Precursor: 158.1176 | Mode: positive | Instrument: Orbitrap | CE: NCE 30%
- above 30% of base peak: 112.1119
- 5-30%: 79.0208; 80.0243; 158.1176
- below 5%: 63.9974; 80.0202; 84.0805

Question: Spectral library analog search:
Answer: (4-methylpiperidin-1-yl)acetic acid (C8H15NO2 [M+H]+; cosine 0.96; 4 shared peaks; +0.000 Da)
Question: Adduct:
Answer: [M+H]+
Question: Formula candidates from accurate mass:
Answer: C8H15NO2 (+0.3 ppm)
Question: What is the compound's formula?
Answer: C8H15NO2
Question: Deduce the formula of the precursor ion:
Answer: C8H16NO2+
Question: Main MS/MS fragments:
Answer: 112.1119 C7H14N+
Question: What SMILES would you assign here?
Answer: CC1(C)CCCNC1C(=O)O
